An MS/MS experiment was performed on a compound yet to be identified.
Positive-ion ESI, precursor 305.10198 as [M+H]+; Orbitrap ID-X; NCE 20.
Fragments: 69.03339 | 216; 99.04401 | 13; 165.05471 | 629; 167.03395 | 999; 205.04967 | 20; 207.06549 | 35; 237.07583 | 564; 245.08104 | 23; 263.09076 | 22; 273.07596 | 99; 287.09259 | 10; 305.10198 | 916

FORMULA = C16H16O6
SMILES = COC1=CC(=O)CC(C)C12Oc1cc(OC)cc(O)c1C2=O
